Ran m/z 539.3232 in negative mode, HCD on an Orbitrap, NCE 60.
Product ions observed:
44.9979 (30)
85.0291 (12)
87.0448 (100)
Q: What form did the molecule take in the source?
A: [M+HCOO]-
Q: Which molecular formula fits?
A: C28H46O7
Q: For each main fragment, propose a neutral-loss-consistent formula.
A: 87.0448 C4H7O2-; 85.0291 C4H5O2-
Q: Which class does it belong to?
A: Lipids and lipid-like molecules > Steroids and steroid derivatives > Bile acids, alcohols and derivatives
Q: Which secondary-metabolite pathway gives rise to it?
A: Terpenoids / Steroids / Ecdysteroids
Q: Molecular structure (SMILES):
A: CC(C)C(C)(O)CC(O)C(C)(O)C1CCC2(O)C3=CC(=O)C4CC(O)C(O)CC4(C)C3CCC12C
Q: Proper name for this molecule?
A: Panuosterone
Q: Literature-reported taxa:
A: Tapinella panuoides
